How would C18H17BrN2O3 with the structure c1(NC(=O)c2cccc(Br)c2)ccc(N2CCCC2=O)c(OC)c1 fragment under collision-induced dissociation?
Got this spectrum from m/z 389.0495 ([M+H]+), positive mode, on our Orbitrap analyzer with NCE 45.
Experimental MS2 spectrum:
* 69.033 -> 264
* 175.063 -> 27
* 182.944 -> 999
* 188.094 -> 24
* 190.086 -> 74
* 206.105 -> 23
* 208.097 -> 38
* 317.999 -> 98
* 319.007 -> 132
* 320.015 -> 72
* 321.023 -> 81
* 333.023 -> 164
* 356.015 -> 31
* 371.038 -> 219
* 374.025 -> 80
* 389.049 -> 375
